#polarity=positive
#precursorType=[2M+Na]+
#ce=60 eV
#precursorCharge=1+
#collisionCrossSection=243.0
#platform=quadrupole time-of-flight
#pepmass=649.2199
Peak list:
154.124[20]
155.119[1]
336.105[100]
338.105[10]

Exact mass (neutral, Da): 313.1148. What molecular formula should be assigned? C15H20FNO3S. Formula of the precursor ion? C30H40F2N2NaO6S2+. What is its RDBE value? 6. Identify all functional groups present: amide; sulfone; benzene ring; aryl fluoride. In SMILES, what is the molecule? O=C(NCCCS(=O)(=O)c1ccccc1F)C1CCCC1.
